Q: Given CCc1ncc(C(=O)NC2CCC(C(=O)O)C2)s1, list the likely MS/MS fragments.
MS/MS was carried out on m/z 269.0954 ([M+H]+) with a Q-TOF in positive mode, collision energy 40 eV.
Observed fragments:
High (over 30%) at m/z 99.014, 114.038.
Mid (5 to 30%) at m/z 86.006, 112.022, 140.017.
Low (up to 5%) at m/z 101.010, 116.034, 157.044, 269.095.
Collision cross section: 162.4
